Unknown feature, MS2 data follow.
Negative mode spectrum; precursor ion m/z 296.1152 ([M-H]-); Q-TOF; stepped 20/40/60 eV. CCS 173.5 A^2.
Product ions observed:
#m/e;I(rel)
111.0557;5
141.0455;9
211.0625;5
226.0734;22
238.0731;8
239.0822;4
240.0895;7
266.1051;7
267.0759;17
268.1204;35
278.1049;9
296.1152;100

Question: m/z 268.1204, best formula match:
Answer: C14H14N5O-
Question: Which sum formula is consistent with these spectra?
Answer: C15H15N5O2
Question: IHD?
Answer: 11
Question: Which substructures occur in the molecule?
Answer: alcohol; aniline nitrogen; benzene ring; pyrazole; pyrimidine
Question: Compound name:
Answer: 6-{[1-(hydroxymethyl)cyclopropyl]amino}-1-phenyl-1H,4H,5H-pyrazolo[3,4-d]pyrimidin-4-one
Question: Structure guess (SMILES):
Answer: O=c1[nH]c(NC2(CO)CC2)nc2c1cnn2-c1ccccc1
